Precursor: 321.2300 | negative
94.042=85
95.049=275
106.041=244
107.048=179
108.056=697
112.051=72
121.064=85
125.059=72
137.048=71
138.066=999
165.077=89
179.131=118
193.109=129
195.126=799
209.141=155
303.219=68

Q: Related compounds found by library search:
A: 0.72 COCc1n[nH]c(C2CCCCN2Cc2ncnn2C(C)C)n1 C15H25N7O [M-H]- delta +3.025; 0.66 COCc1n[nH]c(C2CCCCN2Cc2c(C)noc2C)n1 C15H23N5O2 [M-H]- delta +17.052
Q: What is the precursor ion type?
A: [M-H]-
Q: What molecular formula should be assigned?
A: C17H30N4O2
Q: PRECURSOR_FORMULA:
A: C17H29N4O2-
Q: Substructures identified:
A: alcohol; methoxy; tertiary amine; piperidine
Q: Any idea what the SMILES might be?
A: COCc1n[nH]c(C2CCCCN2CC2(O)CCC(C)CC2)n1
Q: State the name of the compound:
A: 1-({2-[3-(methoxymethyl)-1H-1,2,4-triazol-5-yl]piperidin-1-yl}methyl)-4-methylcyclohexan-1-ol
Q: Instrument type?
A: Bruker timsTOF Pro 2
Q: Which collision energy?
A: 60 eV
Q: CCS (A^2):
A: 183.9
